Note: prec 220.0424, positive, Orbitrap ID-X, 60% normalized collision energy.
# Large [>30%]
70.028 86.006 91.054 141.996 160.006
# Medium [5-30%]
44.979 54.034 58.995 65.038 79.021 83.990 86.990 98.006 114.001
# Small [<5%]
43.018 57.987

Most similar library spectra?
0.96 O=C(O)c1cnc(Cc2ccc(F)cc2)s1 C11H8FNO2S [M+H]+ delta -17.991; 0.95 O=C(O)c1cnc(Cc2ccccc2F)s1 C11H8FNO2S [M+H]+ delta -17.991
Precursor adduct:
[M+H]+
Elemental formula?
C11H9NO2S
Give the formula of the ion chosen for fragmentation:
C11H10NO2S+
Functional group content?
carboxylic acid; benzene ring; thiazole
2D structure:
c1ccccc1Cc1ncc(C(=O)O)s1
